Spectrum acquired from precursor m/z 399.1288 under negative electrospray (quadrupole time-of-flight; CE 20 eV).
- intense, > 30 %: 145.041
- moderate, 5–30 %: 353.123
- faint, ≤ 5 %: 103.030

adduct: [M+HCOO]-
neutral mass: 354.1304
formula: C16H17F3N4O2
fragments: 353.123 C16H16F3N4O2-, 145.041 C8H5N2O-
smiles: O=C(NC1CCN(CC(F)(F)F)CC1)c1cc(-c2ccncc2)on1
